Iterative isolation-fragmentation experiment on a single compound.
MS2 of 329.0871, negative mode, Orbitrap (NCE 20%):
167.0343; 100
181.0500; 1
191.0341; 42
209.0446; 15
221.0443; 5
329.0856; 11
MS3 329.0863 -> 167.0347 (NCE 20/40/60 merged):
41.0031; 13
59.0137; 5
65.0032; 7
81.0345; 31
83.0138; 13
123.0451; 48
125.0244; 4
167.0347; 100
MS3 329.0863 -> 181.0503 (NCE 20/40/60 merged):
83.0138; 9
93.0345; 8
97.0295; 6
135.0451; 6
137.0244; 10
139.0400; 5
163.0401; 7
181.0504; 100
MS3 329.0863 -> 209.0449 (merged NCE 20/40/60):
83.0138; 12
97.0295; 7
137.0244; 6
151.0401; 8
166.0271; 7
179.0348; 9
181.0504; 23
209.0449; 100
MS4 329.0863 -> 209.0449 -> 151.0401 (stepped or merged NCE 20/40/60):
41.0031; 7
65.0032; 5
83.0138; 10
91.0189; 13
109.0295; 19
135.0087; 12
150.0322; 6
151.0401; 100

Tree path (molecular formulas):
C14H17O9- -(C6H10O5)-> C8H7O4-
C14H17O9- -(C5H8O5)-> C9H9O4-
C14H17O9- -(C4H8O4)-> C10H9O5- -(C2H2O2)-> C8H7O3-
1. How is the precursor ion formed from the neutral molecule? [M-H]-
2. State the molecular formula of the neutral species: C14H18O9
3. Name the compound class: Organic oxygen compounds > Organooxygen compounds > Carbohydrates and carbohydrate conjugates
4. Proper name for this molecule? Phloracetophenone 4'-O-glucoside
5. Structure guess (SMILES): CC(=O)c1c(O)cc(OC2OC(CO)C(O)C(O)C2O)cc1O
6. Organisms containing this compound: Rhododendron ferrugineum, Bursera simaruba
